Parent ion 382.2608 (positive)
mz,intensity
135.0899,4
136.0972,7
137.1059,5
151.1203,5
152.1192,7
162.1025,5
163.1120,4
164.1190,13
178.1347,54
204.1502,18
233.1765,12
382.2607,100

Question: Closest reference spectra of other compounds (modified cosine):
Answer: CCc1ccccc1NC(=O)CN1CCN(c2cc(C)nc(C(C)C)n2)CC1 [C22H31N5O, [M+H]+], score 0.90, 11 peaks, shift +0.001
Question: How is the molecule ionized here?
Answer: [M+H]+
Question: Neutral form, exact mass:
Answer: 381.2529
Question: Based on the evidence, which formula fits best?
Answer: C22H31N5O
Question: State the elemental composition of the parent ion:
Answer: C22H32N5O+
Question: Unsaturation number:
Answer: 10
Question: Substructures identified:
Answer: amide; tertiary amine; benzene ring; piperazine; pyrimidine
Question: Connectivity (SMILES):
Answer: Cc1cc(N2CCN(CC(=O)Nc3cccc(C)c3C)CC2)nc(C(C)C)n1
Question: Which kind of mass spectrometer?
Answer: Bruker timsTOF Pro 2
Question: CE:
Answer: 20/40/60 eV combined
Question: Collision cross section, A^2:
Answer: 208.1
